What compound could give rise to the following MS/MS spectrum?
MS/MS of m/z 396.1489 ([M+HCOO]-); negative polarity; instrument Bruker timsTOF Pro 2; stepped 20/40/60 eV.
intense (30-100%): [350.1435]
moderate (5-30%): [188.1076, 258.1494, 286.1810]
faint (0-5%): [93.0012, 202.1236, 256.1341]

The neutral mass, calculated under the [M+HCOO]- assumption, is 396.1489 - 44.9982 = 351.1507 Da.
Searched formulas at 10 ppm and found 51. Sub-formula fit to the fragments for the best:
C18H25NO4S +0.8 ppm, 100%
C11H20ClF2N9 +2.5 ppm, 100%
C19H21N5S -3.0 ppm, 100%
Fragments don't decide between C18H25NO4S and C19H21N5S here. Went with C18H25NO4S (+0.8 ppm, RDBE 7).
Candidate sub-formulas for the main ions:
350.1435 C18H24NO4S-, loss of formic acid from the adduct (CH2O2)
286.1810 C18H24NO2-, loss of CH2O4S
258.1494 C16H20NO2-, loss of C3H6O4S
256.1341 C16H18NO2-, loss of C3H8O4S
188.1076 C12H14NO-, loss of C7H12O5S
Substructures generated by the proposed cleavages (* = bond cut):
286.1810 *CCC(O)(CC*)CNC(=O)C1(C)CCc2ccccc2C1
188.1076 *NC(=O)C1(C)CCc2ccccc2C1
This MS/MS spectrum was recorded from CC1(C(=O)NCC2(O)CCS(=O)(=O)CC2)CCc2ccccc2C1, which has the formula C18H25NO4S.
